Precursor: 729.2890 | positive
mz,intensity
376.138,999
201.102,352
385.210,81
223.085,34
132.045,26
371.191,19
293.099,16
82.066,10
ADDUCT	[2M+Na]+
NEUTRAL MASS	353.1488
FORMULA	C18H19N5O3
SMILES	O=C(NC1CC1)c1noc(C2CCCN2Cc2nc3ccccc3o2)n1
INSTRUMENT	Bruker timsTOF Pro 2
COLLISION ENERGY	stepped 20/40/60 eV
CCS	253.4
